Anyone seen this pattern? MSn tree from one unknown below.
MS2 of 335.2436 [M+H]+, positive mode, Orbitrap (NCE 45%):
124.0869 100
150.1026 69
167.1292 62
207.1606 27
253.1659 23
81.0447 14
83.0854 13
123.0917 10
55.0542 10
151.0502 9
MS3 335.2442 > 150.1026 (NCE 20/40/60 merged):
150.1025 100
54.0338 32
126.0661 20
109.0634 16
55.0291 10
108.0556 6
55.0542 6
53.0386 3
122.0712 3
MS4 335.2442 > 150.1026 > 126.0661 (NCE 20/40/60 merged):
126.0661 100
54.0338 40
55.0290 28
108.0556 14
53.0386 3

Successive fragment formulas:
C18H31N4O2+ -(C10H19NO2)-> C8H12N3+
1. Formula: C18H30N4O2
2. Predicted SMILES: CCC(OC1CCCCC1)C(=O)NC(C)c1nnc2n1CCCC2
